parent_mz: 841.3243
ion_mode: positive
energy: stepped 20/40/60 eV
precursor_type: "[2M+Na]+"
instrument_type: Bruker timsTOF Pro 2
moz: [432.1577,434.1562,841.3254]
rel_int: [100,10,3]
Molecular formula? C19H27N3O5S.
